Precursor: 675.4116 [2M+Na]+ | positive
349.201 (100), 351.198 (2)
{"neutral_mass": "326.2107", "formula": "C19H26N4O", "fragments": "349.201 C19H26N4NaO+", "instrument": "Bruker timsTOF Pro 2", "collision_energy": "20 eV", "ccs": "266.4"}
